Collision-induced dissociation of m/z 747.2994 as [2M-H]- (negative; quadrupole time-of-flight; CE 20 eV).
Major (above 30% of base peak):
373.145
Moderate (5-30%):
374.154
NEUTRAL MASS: 374.1543
FORMULA: C22H19FN4O
